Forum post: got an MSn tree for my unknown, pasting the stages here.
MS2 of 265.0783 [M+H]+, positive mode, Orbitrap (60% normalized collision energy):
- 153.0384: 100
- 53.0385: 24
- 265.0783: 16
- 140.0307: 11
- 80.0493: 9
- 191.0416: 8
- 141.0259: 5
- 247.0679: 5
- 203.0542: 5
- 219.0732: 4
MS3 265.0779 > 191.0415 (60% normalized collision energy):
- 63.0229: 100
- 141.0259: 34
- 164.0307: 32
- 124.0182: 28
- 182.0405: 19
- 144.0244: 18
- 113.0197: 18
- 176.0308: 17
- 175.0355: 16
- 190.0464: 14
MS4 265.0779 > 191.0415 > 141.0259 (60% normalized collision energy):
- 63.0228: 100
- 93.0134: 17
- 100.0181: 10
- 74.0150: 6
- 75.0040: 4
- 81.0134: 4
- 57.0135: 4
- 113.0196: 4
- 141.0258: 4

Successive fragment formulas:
C13H11F2N2O2+ -(C3H6O2)-> C10H5F2N2+ -(C4H2)-> C6H3F2N2+
- Suggest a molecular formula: C13H10F2N2O2
- Which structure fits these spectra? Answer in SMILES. O=C(O)c1nn(-c2cccc(F)c2F)c2c1CCC2
